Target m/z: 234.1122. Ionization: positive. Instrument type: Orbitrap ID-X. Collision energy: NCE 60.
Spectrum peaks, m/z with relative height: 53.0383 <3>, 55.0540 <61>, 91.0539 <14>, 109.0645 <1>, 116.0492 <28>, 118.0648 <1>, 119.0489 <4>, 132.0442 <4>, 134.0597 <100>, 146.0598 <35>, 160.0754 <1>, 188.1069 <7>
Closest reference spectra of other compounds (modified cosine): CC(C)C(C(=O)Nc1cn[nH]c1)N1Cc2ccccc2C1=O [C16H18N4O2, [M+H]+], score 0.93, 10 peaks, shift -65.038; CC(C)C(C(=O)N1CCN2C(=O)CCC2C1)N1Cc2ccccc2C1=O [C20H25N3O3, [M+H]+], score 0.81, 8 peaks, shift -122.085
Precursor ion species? [M+H]+
Candidate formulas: C11H17F2NS (-0.2 ppm), C13H15NO3 (-1.2 ppm), C8H16ClN5O (+2.5 ppm), C6H15N7OS (-4.1 ppm), C8H15F4NO2 (+4.4 ppm); 6 CHNOPSFCl formulas within 5 ppm
Molecular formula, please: C13H15NO3
Anything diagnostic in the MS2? 91.0539 = benzyl/tropylium
Class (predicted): Organic acids and derivatives / Carboxylic acids and derivatives
From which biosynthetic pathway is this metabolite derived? Alkaloids; Pseudoalkaloids
What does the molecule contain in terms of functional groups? carboxylic acid; lactam; benzene ring
Any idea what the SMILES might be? CC(C)C(C(=O)O)N1Cc2ccccc2C1=O
What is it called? (2R)-3-methyl-2-(1-oxo-2,3-dihydro-1H-isoindol-2-yl)butanoic acid
Documented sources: Hericium erinaceus
